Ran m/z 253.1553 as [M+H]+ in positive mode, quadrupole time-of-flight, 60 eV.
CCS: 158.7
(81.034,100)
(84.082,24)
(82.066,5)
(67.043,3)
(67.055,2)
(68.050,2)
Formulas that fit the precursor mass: C10H21FN2O4 (-2.0 ppm), C13H20N2O3 (+2.5 ppm), C11H22F2N2S (+3.4 ppm), C11H25O4P (-4.1 ppm); 10 CHNOPSFCl formulas within 10 ppm. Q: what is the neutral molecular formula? C13H20N2O3. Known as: 3-(ethoxymethyl)-N-[(furan-3-yl)methyl]pyrrolidine-1-carboxamide. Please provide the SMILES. CCOCC1CCN(C(=O)NCc2ccoc2)C1.
